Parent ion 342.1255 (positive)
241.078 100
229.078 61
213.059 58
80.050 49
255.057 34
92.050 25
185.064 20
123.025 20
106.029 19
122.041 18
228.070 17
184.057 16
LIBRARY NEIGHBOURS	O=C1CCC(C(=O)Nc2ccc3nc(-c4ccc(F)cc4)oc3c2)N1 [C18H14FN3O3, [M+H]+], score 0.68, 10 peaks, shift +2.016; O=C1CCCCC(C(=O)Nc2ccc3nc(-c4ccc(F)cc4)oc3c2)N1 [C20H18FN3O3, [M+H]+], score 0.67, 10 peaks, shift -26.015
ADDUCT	[M+H]+
NEUTRAL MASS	341.1176
CANDIDATE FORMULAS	C20H20ClNO2 (-0.1 ppm), C12H22Cl2FN5O (-0.9 ppm), C18H16FN3O3 (+1.9 ppm), C14H15N9S (+3.3 ppm); 65 CHNOPSFCl formulas within 10 ppm
FORMULA	C18H16FN3O3
GROUPS	amide, benzene ring, aryl fluoride
SMILES	c1cc(F)ccc1-c1nc2ccc(NC(=O)CNC(=O)CC)cc2o1
INSTRUMENT	Bruker timsTOF Pro 2
COLLISION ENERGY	60 eV
CCS	186.1
